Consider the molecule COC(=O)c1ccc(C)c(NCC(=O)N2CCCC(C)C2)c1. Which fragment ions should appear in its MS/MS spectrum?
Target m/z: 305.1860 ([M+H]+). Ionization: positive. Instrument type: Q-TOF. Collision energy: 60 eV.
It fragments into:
- DOMINANT [over 30%]: 89.039 [C7H5+]	91.055 [C7H7+]	117.034 [C8H5O+]	118.066 [C8H8N+]	119.050 [C8H7O+]	121.065 [C8H9O+]	146.061 [C9H8NO+]	178.087 [C10H12NO2+]
CCS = 174.4
